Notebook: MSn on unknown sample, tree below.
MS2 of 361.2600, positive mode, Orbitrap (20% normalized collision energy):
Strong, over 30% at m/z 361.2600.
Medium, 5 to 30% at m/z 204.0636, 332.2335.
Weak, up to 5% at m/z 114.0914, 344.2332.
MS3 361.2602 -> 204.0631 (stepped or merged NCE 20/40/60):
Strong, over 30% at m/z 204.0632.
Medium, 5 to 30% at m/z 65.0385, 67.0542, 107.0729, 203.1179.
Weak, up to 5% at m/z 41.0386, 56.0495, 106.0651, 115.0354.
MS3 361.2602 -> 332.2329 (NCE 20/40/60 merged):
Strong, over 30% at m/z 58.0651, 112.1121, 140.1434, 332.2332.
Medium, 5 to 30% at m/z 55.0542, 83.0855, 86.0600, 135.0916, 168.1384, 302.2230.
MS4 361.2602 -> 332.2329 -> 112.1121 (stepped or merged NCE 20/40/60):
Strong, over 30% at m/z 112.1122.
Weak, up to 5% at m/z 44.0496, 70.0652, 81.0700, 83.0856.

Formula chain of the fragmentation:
C20H33N4O2+ -(CH3N)-> C19H30N3O2+ -(C12H16N2O2)-> C7H14N+
What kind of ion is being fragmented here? [M+H]+
MolecularFormula: C20H32N4O2
Elucidated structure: CN(C(=O)C(C)n1cnc2c1CCNC21CCOCC1)C1CCCCC1
